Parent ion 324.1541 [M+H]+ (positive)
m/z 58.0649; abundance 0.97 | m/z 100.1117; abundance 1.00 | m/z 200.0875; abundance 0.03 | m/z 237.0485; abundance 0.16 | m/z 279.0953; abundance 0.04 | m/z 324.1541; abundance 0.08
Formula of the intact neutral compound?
C19H21N3S
Compound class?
Organoheterocyclic compounds > Benzothiazines > Phenothiazines
Which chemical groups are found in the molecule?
tertiary amine; aniline nitrogen; nitrile; benzene ring
Resolved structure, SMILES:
CC(CN(C)C)CN1c2ccccc2Sc2ccc(C#N)cc21
Which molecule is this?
Cyamemazine
MS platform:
Orbitrap ID-X
Which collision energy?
NCE 30%
